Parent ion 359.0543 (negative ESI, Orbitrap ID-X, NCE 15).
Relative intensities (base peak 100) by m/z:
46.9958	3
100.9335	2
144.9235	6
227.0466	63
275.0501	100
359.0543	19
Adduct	[M-H]-
Formula	C17H16N2O3S2
Smiles	CSc1ncccc1C(=O)NCC(O)(c1ccoc1)c1cccs1
